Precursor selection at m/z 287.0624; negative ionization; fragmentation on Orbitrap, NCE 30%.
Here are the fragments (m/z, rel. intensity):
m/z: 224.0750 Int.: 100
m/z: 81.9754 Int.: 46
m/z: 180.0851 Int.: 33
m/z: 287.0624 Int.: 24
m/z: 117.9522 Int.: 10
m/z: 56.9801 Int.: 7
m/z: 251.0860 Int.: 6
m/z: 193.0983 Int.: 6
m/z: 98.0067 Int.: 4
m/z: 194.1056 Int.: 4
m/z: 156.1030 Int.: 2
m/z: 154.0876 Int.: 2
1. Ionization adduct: [M-H]-
2. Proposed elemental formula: C12H17ClN2O2S
3. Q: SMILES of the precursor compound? CCC1(C(=O)O)CCN(Cc2ncc(Cl)s2)CC1
